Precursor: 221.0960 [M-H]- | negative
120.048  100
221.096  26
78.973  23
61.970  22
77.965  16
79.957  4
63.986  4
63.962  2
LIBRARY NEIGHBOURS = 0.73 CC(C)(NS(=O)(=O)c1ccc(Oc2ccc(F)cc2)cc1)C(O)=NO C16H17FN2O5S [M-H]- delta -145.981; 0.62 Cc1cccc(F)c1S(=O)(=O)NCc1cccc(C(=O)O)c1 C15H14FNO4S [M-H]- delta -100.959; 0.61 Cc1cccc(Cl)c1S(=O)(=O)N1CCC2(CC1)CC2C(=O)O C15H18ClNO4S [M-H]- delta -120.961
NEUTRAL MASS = 222.1038
CANDIDATE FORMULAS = C9H11FN6 (+1.6 ppm), C8H18N2O3S (-2.4 ppm), C6H12F2N6O (-3.6 ppm), C10H19ClO3 (+4.5 ppm); 5 CHNOPSFCl formulas within 5 ppm
FORMULA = C8H18N2O3S
PRECURSOR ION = C8H17N2O3S-
FRAGMENTS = 120.048 C4H10NOS-, 79.957 O3S-, 63.986 H2NOS-, 61.970 NOS-
SMILES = CCCCS(=N)(=O)CCC(N)C(=O)O
INSTRUMENT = Orbitrap ID-X
COLLISION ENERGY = NCE 15%
